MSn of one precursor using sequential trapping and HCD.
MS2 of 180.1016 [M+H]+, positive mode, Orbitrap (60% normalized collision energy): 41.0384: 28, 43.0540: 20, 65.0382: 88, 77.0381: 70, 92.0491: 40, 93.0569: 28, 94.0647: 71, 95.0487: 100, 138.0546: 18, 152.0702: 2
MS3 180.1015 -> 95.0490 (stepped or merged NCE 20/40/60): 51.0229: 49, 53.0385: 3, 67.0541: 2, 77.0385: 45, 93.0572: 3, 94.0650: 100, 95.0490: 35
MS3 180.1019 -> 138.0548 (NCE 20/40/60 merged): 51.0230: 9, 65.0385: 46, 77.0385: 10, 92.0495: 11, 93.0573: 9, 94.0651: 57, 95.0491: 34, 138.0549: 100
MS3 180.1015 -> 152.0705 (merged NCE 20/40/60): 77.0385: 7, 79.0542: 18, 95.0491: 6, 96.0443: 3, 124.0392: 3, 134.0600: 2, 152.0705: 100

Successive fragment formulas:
C10H14NO2+ -(C4H7NO)-> C6H7O+
C10H14NO2+ -(C3H6)-> C7H8NO2+
C10H14NO2+ -(C2H4)-> C8H10NO2+
1. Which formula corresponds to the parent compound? C10H13NO2
2. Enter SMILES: CC(C)Nc1cccc(C(=O)O)c1
